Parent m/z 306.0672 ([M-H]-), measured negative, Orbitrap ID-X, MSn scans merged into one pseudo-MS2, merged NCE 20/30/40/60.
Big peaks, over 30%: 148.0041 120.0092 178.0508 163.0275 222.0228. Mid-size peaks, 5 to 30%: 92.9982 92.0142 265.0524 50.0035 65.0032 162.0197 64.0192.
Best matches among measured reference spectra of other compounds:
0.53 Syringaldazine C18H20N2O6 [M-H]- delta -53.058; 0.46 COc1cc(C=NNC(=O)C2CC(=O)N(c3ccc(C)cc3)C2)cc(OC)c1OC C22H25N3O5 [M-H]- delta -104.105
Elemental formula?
C12H13N5O3S
What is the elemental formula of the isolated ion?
C12H12N5O3S-
Deduced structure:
COc1cc(-c2nnc3sc(N)nn23)cc(OC)c1OC
